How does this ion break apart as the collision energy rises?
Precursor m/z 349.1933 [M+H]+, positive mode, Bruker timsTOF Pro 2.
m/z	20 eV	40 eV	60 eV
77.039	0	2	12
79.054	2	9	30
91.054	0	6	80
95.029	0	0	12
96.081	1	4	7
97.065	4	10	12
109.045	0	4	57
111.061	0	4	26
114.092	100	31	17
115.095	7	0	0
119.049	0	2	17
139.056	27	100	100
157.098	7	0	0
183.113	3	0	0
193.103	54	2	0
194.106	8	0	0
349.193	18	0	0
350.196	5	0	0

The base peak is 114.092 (C6H12NO+) when the collision energy is low and 139.056 (C8H8FO+) when it is high.
Fragments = 193.103 C12H14FO+, 139.056 C8H8FO+, 119.049 C8H7O+, 114.092 C6H12NO+, 111.061 C7H8F+, 109.045 C7H6F+, 97.065 C6H9O+, 95.029 C6H4F+
Formula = C19H25FN2O3
Smiles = CC(NC(=O)NC1CC2CCC1O2)c1ccc(OCC2CC2)c(F)c1
